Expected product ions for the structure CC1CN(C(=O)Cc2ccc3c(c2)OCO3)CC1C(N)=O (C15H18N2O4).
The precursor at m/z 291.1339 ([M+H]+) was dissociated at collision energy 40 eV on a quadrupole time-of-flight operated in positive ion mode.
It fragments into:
dominant (>30%): 135.0450 [C8H7O2+], 112.0766 [C6H10NO+]. intermediate (5-30%): 84.0821 [C5H10N+], 129.1032 [C6H13N2O+], 77.0404 [C6H5+]. minor (<5%): 83.0506 [C5H7O+], 100.0770 [C5H10NO+], 105.0344 [C7H5O+], 79.0554 [C6H7+].
CCS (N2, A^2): 168.0
